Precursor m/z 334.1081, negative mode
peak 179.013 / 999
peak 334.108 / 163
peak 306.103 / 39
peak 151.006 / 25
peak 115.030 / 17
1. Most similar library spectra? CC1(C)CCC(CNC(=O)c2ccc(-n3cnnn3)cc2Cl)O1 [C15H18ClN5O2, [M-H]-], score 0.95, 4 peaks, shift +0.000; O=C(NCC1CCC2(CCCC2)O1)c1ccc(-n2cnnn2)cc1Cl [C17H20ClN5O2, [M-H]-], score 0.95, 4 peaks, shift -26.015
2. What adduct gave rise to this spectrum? [M-H]-
3. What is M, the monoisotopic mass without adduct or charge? 335.1149
4. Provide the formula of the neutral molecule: C15H18ClN5O2
5. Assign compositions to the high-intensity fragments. 179.013 C7H4ClN4-
6. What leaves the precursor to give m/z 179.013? C8H13NO2
7. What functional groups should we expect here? amide; benzene ring; aryl chloride
8. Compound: 2-chloro-N-[(2,2-dimethyloxolan-3-yl)methyl]-4-(1H-1,2,3,4-tetrazol-1-yl)benzamide
9. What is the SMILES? CC1(C)OCCC1CNC(=O)c1ccc(-n2cnnn2)cc1Cl
10. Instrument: Bruker timsTOF Pro 2
11. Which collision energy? 20 eV
12. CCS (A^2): 182.3
